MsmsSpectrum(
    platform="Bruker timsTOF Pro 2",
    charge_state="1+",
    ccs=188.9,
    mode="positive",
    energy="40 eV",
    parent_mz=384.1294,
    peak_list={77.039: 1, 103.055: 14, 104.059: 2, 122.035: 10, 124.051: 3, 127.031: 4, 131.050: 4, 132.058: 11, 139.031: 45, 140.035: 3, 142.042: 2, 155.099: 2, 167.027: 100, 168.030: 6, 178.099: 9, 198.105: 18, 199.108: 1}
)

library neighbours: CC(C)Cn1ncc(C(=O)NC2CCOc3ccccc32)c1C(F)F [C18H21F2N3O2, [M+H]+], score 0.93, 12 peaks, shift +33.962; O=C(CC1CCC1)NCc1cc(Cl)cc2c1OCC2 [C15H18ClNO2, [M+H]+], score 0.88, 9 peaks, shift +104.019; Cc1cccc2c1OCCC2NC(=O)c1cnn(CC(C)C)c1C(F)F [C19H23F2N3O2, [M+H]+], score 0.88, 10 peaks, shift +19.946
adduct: [M+H]+
candidate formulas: C18H20ClF2N3O2 (+2.4 ppm), C11H22F4N3O5P (-3.1 ppm), C10H24ClF2N5O4S (+4.1 ppm), C10H21F4N5O4S (-7.6 ppm), C16H19ClF5N3 (+8.8 ppm); 119 CHNOPSFCl formulas within 10 ppm
formula: C18H20ClF2N3O2
smiles: CC(C)Cn1ncc(C(=O)NC2CCOc3c(Cl)cccc32)c1C(F)F
